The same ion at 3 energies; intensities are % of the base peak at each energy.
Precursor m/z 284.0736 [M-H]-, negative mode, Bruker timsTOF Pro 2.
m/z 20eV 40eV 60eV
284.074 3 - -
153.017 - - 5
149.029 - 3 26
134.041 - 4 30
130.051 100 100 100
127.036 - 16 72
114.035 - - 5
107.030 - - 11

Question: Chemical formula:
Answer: C13H13F2NO4
Question: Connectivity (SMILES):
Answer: O=C(O)C1CN(C(=O)Cc2c(F)cccc2F)CCO1
